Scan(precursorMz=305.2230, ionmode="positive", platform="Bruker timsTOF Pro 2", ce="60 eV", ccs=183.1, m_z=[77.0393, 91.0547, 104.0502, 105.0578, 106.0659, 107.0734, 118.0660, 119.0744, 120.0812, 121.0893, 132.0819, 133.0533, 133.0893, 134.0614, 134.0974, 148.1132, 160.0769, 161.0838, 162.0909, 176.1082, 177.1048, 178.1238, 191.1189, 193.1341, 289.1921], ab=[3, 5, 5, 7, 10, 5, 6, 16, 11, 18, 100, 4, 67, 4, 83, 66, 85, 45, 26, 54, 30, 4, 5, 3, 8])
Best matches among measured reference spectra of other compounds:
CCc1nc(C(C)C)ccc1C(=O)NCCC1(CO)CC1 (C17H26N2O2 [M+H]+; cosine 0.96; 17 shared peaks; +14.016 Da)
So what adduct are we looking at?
[M+H]+
What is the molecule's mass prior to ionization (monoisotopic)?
304.2151
State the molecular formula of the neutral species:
C18H28N2O2
Product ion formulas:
160.0769 C10H10NO+; 148.1132 C10H14N+; 134.0974 C9H12N+; 133.0893 C9H11N+; 132.0819 C9H10N+
Elucidated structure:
CCc1nc(C(C)C)ccc1C(=O)NCC1(C)CCOCC1
